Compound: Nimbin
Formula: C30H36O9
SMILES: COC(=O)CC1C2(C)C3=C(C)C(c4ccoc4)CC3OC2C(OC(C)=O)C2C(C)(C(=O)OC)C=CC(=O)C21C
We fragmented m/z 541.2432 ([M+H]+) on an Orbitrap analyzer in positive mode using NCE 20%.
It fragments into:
147.080 : 100% = C10H11O+
173.096 : 42% = C12H13O+
247.133 : 20% = C15H19O3+
371.164 : 18%
389.175 : 33% = C25H25O4+
431.186 : 44% = C27H27O5+
449.196 : 89% = C27H29O6+
509.217 : 58% = C29H33O8+
